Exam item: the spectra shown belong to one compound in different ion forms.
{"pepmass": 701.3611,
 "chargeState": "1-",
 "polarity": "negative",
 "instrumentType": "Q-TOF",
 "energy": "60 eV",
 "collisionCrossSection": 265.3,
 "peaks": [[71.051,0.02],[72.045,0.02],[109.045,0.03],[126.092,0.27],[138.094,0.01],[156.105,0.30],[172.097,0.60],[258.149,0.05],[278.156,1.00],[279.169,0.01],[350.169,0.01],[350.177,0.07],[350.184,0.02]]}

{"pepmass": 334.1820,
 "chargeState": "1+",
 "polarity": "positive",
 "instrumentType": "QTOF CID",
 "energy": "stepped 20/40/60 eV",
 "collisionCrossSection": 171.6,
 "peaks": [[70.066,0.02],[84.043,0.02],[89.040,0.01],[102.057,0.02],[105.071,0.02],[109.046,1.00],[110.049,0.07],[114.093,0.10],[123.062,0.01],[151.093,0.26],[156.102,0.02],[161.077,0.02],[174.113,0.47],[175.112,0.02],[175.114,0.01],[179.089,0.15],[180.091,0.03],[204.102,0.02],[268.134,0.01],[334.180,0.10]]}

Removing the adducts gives 351.1842 from 701.3611 as [2M-H]-, 351.1853 from 334.1820 as [M+H-H2O]+.
- Deduce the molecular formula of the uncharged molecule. C19H26FNO4
- Fragment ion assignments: from the [2M-H]- precursor, 350.177 C19H25FNO4-, 278.156 C16H21FNO2-, 172.097 C8H14NO3-, 156.105 C8H14NO2-, 126.092 C7H12NO-
- Proposed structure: CC(CCc1ccccc1F)C(=O)N(CCC(=O)O)C1CCOCC1
